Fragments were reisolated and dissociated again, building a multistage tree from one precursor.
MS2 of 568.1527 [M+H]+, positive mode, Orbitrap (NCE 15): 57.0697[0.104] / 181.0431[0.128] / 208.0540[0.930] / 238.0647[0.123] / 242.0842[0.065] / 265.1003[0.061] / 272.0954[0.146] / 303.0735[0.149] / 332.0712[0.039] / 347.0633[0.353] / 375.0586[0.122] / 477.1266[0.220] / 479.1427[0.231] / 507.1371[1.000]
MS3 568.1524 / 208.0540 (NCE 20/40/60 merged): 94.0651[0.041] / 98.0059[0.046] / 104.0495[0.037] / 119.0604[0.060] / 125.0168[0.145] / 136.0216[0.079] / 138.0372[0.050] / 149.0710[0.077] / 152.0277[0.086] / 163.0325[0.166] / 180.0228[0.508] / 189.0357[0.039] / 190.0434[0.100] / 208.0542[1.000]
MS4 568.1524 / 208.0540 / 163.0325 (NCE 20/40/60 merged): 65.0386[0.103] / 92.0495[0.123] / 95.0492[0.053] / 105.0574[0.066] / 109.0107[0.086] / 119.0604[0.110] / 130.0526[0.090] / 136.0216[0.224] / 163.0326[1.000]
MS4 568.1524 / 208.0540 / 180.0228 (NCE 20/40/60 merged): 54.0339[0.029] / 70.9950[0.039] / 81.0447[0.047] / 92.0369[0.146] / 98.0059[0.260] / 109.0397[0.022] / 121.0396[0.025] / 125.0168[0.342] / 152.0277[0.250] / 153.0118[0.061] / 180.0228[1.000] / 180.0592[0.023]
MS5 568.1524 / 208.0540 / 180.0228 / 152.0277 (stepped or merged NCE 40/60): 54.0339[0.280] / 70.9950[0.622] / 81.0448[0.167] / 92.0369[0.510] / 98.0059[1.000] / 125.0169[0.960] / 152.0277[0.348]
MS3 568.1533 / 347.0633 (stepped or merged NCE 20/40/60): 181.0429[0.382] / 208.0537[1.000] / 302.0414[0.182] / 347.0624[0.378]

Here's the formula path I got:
C23H30N5O8S2+, minus C14H20N2O7S gives C9H10N3OS+, minus CH3NO gives C8H7N2S+
C23H30N5O8S2+, minus C14H20N2O7S gives C9H10N3OS+, minus C2H4 gives C7H6N3OS+, minus CO gives C6H6N3S+
C23H30N5O8S2+, minus C8H15NO6 gives C15H15N4O2S2+
What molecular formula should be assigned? C23H29N5O8S2
Name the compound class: Lactams / Beta lactams
Library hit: Cefcapene pivoxil
Annotation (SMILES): CCC=C(C(=O)NC1C(=O)N2C(C(=O)OCOC(=O)C(C)(C)C)=C(COC(N)=O)CSC12)c1csc(N)n1
